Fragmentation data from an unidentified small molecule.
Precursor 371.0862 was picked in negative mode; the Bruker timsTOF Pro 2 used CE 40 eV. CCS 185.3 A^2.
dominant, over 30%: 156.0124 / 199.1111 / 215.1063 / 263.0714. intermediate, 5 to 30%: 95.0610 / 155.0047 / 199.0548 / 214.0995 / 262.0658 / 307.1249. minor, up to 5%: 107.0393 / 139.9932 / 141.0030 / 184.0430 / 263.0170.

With [M-H]- as the ion type, we get M = 371.0862 + 1.0073 = 372.0935.
Against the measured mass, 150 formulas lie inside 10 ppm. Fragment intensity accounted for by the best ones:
C22H16N2O2S +0.6 ppm, 100%
C11H21FN4O5S2 -0.7 ppm, 100%
C14H17F5N2O2S +1.0 ppm, 100%
C14H20N4O4S2 +2.4 ppm, 100%
While C14H20N4O4S2 and C22H16N2O2S explain an equal share of the peaks, the assignment goes to C14H20N4O4S2 (+2.4 ppm, RDBE 7).
Identify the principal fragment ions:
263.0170 C8H11N2O4S2-, loss of C6H8N2
262.0658 C12H12N3O2S-, loss of C2H7NO2S
156.0124 C6H6NO2S-, loss of C8H13N3O2S
141.0030 C6H5O2S-, loss of C8H14N4O2S
95.0610 C5H7N2-, loss of C9H12N2O4S2
Substructures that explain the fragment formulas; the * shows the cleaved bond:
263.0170 *NS(=O)(=O)c1ccc(S(=O)(=O)N(C)C)cc1
262.0658 *c1ccc(S(=O)(=O)NCc2cn(C)nc2C)cc1
156.0124 *NS(=O)(=O)c1ccc(*)cc1
95.0610 *c1cn(C)nc1C
The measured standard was N4-[(1,3-dimethyl-1H-pyrazol-4-yl)methyl]-N1,N1-dimethylbenzene-1,4-disulfonamide (C14H20N4O4S2), SMILES Cc1nn(C)cc1CNS(=O)(=O)c1ccc(S(=O)(=O)N(C)C)cc1.
